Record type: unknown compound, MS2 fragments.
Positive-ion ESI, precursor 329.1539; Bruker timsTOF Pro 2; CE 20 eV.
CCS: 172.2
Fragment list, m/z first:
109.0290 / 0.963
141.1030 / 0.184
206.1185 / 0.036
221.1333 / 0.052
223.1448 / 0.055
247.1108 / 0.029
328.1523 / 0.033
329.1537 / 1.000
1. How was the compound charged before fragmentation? [M+H]+
2. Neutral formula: C15H24N2O4S
3. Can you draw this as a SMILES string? Cc1occc1C(=O)N1CCCC(CNS(=O)(=O)C(C)C)C1
